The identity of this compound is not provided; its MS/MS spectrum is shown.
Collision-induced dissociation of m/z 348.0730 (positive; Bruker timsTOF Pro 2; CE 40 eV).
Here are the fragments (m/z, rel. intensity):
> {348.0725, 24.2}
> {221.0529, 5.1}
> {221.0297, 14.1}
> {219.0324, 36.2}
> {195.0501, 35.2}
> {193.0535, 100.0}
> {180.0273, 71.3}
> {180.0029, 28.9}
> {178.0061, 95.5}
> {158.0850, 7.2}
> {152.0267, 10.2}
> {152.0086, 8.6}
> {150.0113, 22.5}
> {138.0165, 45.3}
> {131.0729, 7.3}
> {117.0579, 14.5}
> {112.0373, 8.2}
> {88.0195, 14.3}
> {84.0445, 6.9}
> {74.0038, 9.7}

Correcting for [M+H]+, the parent compound comes out at 348.0730 - 1.0073 = 347.0657 Da.
98 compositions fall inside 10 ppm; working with C14H13ClF3N3O2 (+2.5 ppm; RDBE 8).
Fragments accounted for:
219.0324 C11H8ClN2O+, loss of C3H6F3NO
138.0165 C4H3F3NO+, loss of C10H11ClN2O
112.0373 C3H5F3N+, loss of C11H9ClN2O2
88.0195 C3H3FNO+, loss of C11H11ClF2N2O
Cleavage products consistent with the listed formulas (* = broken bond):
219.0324 *C(=O)c1cn(-c2ccc(Cl)cc2)nc1C
138.0165 *CC(NC(*)=O)C(F)(F)F
112.0373 *CC(N*)C(F)(F)F
Correct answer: Cc1nn(-c2ccc(Cl)cc2)cc1C(=O)NC(CO)C(F)(F)F with formula C14H13ClF3N3O2
Note: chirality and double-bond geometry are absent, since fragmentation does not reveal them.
